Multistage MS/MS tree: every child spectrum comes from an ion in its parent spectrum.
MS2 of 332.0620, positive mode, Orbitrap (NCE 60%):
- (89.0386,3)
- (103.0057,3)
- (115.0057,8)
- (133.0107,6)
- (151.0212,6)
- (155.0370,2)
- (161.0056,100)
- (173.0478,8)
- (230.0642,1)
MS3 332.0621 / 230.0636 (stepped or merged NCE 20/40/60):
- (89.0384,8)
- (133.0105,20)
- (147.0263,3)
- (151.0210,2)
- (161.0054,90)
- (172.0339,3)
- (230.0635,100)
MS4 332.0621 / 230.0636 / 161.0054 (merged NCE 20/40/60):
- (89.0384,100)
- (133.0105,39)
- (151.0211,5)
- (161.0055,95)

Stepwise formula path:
C16H15ClN3OS+, minus C3H3ClN2 gives C13H12NOS+, minus C4H7N gives C9H5OS+
{"adduct": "[M+H]+", "formula": "C16H14ClN3OS", "smiles": "O=C(c1cc2ccccc2s1)N1CC(Cn2cc(Cl)cn2)C1"}
